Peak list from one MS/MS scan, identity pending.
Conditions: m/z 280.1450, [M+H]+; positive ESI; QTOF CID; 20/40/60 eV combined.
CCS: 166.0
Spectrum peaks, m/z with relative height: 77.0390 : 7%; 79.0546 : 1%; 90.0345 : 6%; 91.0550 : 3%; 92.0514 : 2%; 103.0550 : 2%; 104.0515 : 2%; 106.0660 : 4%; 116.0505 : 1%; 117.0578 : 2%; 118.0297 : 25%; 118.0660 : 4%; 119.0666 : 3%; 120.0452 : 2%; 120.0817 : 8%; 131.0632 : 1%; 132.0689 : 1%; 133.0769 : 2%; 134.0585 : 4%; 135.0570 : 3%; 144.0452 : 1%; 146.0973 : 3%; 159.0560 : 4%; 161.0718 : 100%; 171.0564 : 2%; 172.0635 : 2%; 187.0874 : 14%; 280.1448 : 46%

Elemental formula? C17H17N3O
Suggested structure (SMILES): c1ccc(N2CCN(c3nccc4occc34)CC2)cc1
So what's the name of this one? 1-{furo[3,2-c]pyridin-4-yl}-4-phenylpiperazine
